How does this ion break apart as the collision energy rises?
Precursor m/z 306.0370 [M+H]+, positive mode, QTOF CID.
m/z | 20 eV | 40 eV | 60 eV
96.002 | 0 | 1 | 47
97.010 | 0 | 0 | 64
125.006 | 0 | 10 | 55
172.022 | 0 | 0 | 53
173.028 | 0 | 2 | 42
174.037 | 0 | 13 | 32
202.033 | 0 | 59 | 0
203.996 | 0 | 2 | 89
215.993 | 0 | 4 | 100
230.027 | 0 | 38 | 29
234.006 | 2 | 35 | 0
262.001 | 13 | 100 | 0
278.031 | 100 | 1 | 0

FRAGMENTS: 202.033 C11H8NOS+, 172.022 C10H6NS+
FORMULA: C13H11N3O2S2
SMILES: COc1cc2nc(C=Cc3csnn3)sc2cc1OC
NAME: 5,6-dimethoxy-2-[2-(1,2,3-thiadiazol-4-yl)ethenyl]-1,3-benzothiazole
